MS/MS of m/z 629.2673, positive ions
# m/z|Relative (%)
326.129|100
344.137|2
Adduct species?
[2M+Na]+
Formula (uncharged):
C16H18FN3O2
Which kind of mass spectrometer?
Bruker timsTOF Pro 2
Energy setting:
20 eV
CCS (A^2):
231.8
